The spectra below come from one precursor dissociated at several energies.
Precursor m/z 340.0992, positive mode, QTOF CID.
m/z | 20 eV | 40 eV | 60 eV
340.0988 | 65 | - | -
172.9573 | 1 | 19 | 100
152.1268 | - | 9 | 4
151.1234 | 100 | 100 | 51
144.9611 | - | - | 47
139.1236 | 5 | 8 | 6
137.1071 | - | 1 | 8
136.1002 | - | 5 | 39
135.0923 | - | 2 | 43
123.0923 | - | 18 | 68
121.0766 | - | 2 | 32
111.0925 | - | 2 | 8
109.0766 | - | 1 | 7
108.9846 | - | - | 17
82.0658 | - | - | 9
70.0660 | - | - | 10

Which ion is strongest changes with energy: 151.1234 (C9H15N2+) at the low end, 172.9573 (C7H3Cl2O+) at the high end.
adduct: [M+H]+
fragments: 172.9573 C7H3Cl2O+, 151.1234 C9H15N2+, 144.9611 C6H3Cl2+, 136.1002 C8H12N2+, 135.0923 C8H11N2+, 123.0923 C7H11N2+, 121.0766 C7H9N2+, 108.9846 C6H2Cl+
formula: C16H19Cl2N3O
smiles: CCc1nn(C)c(CC)c1CNC(=O)c1c(Cl)cccc1Cl
